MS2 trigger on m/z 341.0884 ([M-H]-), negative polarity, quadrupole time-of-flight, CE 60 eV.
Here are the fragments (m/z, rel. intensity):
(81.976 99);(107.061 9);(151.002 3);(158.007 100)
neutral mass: 342.0951
formula: C17H15FN4OS
smiles: Cc1ncc(C(=O)NCc2nc(-c3ccccc3F)cs2)c(C)n1
name: N-{[4-(2-fluorophenyl)-1,3-thiazol-2-yl]methyl}-2,4-dimethylpyrimidine-5-carboxamide
